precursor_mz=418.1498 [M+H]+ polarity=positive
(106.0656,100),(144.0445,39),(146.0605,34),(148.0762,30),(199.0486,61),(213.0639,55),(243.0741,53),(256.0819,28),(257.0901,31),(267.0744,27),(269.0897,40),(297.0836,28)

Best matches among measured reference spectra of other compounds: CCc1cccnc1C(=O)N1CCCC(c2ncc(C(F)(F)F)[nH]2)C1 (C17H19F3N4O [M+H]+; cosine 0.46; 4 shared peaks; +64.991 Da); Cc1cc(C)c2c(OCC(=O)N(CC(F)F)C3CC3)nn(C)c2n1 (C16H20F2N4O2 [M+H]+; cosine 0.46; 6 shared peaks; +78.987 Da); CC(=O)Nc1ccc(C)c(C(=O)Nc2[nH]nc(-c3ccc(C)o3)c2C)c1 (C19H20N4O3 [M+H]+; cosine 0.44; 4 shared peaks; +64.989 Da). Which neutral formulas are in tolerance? C18H24FNO9 (-2.4 ppm), C20H18F3N5O2 (+3.0 ppm), C16H25Cl2N7O2 (-5.2 ppm), C15H28ClNO10 (+5.6 ppm), C17H19N7O6 (+6.8 ppm); 156 CHNOPSFCl formulas within 10 ppm. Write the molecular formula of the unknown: C20H18F3N5O2. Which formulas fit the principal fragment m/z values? 257.0901 C12H12F3N2O+; 243.0741 C11H10F3N2O+; 213.0639 C10H8F3N2+; 199.0486 C9H6F3N2+. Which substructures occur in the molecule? amide; aniline nitrogen; benzene ring; morpholine; trifluoromethyl. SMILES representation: O=C(Nc1cc(C(F)(F)F)ccc1N1CCOCC1)c1cn(-c2ccccc2)nn1. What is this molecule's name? N-[2-(morpholin-4-yl)-5-(trifluoromethyl)phenyl]-1-phenyl-1H-1,2,3-triazole-4-carboxamide. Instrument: Bruker timsTOF Pro 2. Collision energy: 40 eV. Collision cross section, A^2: 200.4.
